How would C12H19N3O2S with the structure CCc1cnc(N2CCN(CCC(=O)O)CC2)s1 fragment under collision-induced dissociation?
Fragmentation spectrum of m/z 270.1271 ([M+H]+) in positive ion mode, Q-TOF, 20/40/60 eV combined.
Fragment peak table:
#m/z | Intensität | Zuordnung
82.0662 | 38 | C5H8N+
128.0544 | 30 | 
129.0494 | 83 | C5H9N2S+
139.0337 | 25 | C6H7N2S+
140.0417 | 62 | C6H8N2S+
141.0486 | 36 | C6H9N2S+
142.0871 | 36 | C7H12NO2+
155.0648 | 455 | C7H11N2S+
181.0803 | 64 | C9H13N2S+
198.1071 | 24 | C9H16N3S+
210.1068 | 284 | C10H16N3S+
270.1278 | 1000 | C12H20N3O2S+
Collision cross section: 163.7
